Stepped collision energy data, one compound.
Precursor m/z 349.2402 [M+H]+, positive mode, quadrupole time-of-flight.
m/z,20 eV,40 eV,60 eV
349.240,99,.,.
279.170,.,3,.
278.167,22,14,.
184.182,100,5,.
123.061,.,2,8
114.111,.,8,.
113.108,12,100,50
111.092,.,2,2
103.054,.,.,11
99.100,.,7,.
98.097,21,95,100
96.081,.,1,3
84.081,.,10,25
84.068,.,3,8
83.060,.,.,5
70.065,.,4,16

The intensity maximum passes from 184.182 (C10H22N3+) at low energy to 98.097 (C6H12N+) at high energy.
{"fragments": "278.167 C15H21FN3O+, 184.182 C10H22N3+, 113.108 C6H13N2+, 103.054 C8H7+, 98.097 C6H12N+, 84.081 C5H10N+, 70.065 C4H8N+", "formula": "C19H29FN4O", "smiles": "O=C(NCCc1ccc(F)cc1)N1CCN(CCN2CCCC2)CC1"}
